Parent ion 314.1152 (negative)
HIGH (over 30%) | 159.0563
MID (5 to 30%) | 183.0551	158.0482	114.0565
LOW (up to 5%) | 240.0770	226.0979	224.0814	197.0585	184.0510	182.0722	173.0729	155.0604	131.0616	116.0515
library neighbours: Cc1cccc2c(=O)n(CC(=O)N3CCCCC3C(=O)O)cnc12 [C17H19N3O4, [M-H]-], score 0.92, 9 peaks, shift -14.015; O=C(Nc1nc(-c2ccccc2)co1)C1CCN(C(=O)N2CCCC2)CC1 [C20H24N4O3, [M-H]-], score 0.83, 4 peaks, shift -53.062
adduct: [M-H]-
neutral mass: 315.1219
formula: C16H17N3O4
smiles: Cc1cccc2c(=O)n(CC(=O)N3CCCC3C(=O)O)cnc12
instrument: Bruker timsTOF Pro 2
collision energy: 60 eV
ccs: 178.7
